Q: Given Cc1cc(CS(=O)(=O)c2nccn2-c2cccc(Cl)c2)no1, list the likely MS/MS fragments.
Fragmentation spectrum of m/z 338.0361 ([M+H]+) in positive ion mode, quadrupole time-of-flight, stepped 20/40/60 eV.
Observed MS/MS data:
Big peaks, above 30% of base peak:
274.0746 338.0364 [C14H13ClN3O3S+]
Mid-size peaks, 5-30%:
96.0452 [C5H6NO+] 117.0583 138.0115 151.0190 156.0687 162.0250 [C8H6N2S+] 166.0066 [C6H4N3OS+] 178.0294 179.0381 [C9H8ClN2+] 191.0371 192.0443 196.9947 [C8H6ClN2S+] 224.9890 [C9H6ClN2OS+] 230.0483 232.0587
Ion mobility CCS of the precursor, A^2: 169.4
